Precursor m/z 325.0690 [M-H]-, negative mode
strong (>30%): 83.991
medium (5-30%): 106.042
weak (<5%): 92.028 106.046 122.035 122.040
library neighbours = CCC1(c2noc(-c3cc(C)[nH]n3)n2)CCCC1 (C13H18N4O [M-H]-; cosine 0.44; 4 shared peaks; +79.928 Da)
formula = C14H18N2O3S2
smiles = CCOc1ccc(S(=O)(=O)NC(C)c2nccs2)c(C)c1
name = 4-ethoxy-2-methyl-N-[(1S)-1-(1,3-thiazol-2-yl)ethyl]benzene-1-sulfonamide
instrument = Bruker timsTOF Pro 2
collision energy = 60 eV
ccs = 175.4
